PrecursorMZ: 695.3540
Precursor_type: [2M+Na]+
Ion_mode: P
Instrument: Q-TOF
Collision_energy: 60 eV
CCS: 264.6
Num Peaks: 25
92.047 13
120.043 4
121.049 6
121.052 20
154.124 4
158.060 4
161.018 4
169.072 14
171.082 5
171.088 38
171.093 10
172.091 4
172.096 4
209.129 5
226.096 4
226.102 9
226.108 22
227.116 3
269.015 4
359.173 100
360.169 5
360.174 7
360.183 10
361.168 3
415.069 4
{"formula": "C21H24N2O2", "smiles": "CC(Oc1ccc2c(c1)CCC2)C(=O)N1CCCC1c1ccccn1", "name": "2-(2,3-dihydro-1H-inden-5-yloxy)-1-[2-(pyridin-2-yl)pyrrolidin-1-yl]propan-1-one"}
